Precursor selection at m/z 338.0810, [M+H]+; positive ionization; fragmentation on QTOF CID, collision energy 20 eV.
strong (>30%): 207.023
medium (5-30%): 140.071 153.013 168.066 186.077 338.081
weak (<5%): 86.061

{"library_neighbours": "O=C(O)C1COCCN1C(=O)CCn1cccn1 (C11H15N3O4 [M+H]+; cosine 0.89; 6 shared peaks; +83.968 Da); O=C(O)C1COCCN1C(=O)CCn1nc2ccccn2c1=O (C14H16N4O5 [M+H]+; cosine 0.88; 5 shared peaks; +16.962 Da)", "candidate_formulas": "C14H15N3O5S (+1.4 ppm), C10H14F2N5O4P (-4.2 ppm), C18H15N3S2 (+8.9 ppm), C11H16ClF4NO4 (+9.9 ppm); 91 CHNOPSFCl formulas within 10 ppm", "formula": "C14H15N3O5S", "fragments": "207.023 C9H7N2O2S+, 186.077 C8H12NO4+, 168.066 C8H10NO3+, 153.013 C6H5N2OS+, 140.071 C7H10NO2+", "groups": "carboxylic acid, amide, morpholine, thiophene, pyrimidine", "smiles": "C(Cn1cnc2sccc2c1=O)C(=O)N1CCOCC1C(=O)O"}
